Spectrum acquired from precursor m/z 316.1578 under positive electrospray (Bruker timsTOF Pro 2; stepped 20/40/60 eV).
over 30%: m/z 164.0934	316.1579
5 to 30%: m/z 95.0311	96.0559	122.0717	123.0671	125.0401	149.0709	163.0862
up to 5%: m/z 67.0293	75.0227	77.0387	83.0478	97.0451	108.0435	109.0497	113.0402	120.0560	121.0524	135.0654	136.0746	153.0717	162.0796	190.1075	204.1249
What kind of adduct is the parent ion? [M+H]+
Formulas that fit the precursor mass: C16H18FN5O (+3.1 ppm), C12H26FNO5S (-3.3 ppm), C12H27Cl2N3O2 (+7.9 ppm), C13H24F3NO2S (+8.1 ppm); 32 CHNOPSFCl formulas within 10 ppm
Which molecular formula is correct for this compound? C16H18FN5O
Fragment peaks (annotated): 204.1249 C10H14N5+, 164.0934 C7H10N5+, 153.0717 C9H10FO+, 136.0746 C8H10NO+, 125.0401 C7H6FO+, 113.0402 C6H6FO+, 97.0451 C6H6F+, 95.0311 C6H4F+
Resolved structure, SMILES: CCc1cc(NC(C)COc2cccc(F)c2)n2ncnc2n1
